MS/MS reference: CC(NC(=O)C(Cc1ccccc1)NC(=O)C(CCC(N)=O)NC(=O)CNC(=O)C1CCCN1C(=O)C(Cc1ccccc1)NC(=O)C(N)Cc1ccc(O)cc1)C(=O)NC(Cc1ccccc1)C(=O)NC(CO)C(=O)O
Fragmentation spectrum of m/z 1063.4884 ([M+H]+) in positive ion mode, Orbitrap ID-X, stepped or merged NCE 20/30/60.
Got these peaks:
70.065/100 "C4H8N+"
84.044/43
101.071/32
120.081/56 "C8H10N+"
136.076/20 "C8H10NO+"
155.081/18
172.108/32
283.141/99
